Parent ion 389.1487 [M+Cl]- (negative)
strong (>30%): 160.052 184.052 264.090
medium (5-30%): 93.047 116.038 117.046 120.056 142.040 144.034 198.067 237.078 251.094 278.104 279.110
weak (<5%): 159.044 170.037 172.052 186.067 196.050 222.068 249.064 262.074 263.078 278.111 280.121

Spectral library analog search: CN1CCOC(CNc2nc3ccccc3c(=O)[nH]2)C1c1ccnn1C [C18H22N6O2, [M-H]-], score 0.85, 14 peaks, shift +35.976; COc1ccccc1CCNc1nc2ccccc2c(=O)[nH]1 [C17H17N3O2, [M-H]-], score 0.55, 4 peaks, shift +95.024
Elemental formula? C18H22N6O2
Interpret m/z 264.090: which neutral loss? C4H12ClNO
Output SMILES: CN1CCOC(CNc2nc3ccccc3c(=O)[nH]2)C1c1cncn1C
Instrument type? Bruker timsTOF Pro 2
Which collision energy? 60 eV
CCS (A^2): 192.0
